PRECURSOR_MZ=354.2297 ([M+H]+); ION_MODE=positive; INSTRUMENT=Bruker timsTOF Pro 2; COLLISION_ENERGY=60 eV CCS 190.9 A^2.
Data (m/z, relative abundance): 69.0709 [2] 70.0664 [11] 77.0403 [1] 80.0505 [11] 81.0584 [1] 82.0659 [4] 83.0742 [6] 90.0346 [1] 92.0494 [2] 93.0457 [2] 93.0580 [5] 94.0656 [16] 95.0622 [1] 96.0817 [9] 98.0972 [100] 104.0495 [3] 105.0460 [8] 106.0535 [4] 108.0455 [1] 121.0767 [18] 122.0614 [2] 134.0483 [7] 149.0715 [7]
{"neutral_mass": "353.2216", "precursor_ion": "C20H28N5O+", "formula": "C20H27N5O", "rdbe": "10", "smiles": "CN1CCC(Nc2ccccc2NC(=O)C2CC2c2cnn(C)c2)CC1"}
